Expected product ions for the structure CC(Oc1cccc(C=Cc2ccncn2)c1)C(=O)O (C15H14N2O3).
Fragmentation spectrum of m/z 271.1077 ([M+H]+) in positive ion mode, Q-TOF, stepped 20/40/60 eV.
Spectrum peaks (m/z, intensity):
{"productMz": [271.1082, 225.1027, 199.0868, 198.0786, 197.0713, 169.0764, 143.0730], "relInt": [100, 23, 60, 22, 22, 79, 27]}
CCS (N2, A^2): 172.6
